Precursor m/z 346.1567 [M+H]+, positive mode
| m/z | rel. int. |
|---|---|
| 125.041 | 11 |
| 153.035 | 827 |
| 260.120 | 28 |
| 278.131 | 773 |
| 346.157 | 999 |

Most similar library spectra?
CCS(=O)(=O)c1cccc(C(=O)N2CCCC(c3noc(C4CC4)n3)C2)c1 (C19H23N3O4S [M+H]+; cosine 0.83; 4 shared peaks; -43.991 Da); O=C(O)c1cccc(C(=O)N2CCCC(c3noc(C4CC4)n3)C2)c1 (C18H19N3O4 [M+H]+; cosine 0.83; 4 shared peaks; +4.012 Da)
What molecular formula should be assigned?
C18H20FN3O3
Which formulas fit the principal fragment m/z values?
278.131 C14H17FN3O2+; 153.035 C8H6FO2+
Q: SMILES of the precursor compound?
O(C)c1cc(C(=O)N2CCCC(c3noc(C4CC4)n3)C2)ccc1F
MS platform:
Bruker timsTOF Pro 2
Energy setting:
20 eV
Collision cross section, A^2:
180.4
